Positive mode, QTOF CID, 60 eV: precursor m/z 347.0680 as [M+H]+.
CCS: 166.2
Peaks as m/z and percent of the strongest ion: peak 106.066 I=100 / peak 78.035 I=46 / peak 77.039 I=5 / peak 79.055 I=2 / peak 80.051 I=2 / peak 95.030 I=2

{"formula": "C14H13F3N2O3S", "groups": "sulfonamide, benzene ring, pyridine, trifluoromethyl", "smiles": "CC(NS(=O)(=O)c1ccccc1OC(F)(F)F)c1ccccn1"}
